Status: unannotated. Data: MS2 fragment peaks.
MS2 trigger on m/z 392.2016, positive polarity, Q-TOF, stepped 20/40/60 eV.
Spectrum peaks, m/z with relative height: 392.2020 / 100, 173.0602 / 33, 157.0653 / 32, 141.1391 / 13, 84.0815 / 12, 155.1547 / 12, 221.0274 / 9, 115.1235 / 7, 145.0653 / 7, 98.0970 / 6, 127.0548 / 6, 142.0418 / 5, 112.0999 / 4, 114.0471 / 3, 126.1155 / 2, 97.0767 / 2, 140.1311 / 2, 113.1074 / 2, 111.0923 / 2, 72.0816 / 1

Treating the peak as [M+H]+ leaves a neutral of 392.2016 - 1.0073 = 391.1943 Da.
Got 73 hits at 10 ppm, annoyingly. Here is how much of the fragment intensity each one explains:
C15H24F3N7O2 -0.1 ppm, 70%
C20H27ClFN5 +1.1 ppm, 69%
C18H23F2N7O +2.8 ppm, 78%
C20H29N3O3S +3.5 ppm, 99%
C10H27F2N9O3S +4.5 ppm, 87%
The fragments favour C20H29N3O3S (+3.5 ppm; RDBE 8).
Formulas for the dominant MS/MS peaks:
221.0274 C11H9O3S+, loss of C9H21N3
157.0653 C11H9O+, loss of C9H21N3O2S
155.1547 C9H19N2+, loss of C11H11NO3S
141.1391 C8H17N2+, loss of C12H13NO3S
84.0815 C5H10N+, loss of C15H20N2O3S
Substructures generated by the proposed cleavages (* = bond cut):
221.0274 *S(=O)(=O)c1ccc(OC)c2ccccc12
157.0653 *c1ccc(OC)c2ccccc12
155.1547 *CC(C)N1CCN(CC)CC1
141.1391 *C(C)N1CCN(CC)CC1
Identified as CCN1CCN(C(C)CNS(=O)(=O)c2ccc(OC)c3ccccc23)CC1 (molecular formula C20H29N3O3S).
Because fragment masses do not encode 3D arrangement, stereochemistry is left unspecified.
